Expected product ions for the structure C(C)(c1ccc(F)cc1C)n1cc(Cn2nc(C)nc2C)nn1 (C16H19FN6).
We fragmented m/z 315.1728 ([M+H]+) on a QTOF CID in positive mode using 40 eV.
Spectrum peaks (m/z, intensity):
>30%: 98.0722 [C4H8N3+] 137.0771 [C9H10F+] | 5-30%: 109.0461 [C7H6F+] 115.0556 [C9H7+] 117.0709 [C9H9+] 136.0567 148.0582 149.0646 174.0725 175.0800 | <5%: 91.0553 [C7H7+] 124.0565 135.0588 162.0725 188.0885 190.1033
Collision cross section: 180.0
